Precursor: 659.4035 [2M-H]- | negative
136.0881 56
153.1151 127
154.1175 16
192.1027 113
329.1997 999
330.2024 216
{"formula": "C18H26N4O2", "fragments": "329.1997 C18H25N4O2-; 192.1027 C11H14NO2-; 153.1151 C7H13N4-; 136.0881 C7H10N3-", "smiles": "COc1cccc(C(C)CC(=O)NC(c2nnc(C)[nH]2)C(C)C)c1", "name": "3-(3-methoxyphenyl)-N-[2-methyl-1-(5-methyl-4H-1,2,4-triazol-3-yl)propyl]butanamide", "instrument": "Bruker timsTOF Pro 2", "collision_energy": "20/40/60 eV combined", "ccs": "254.3"}
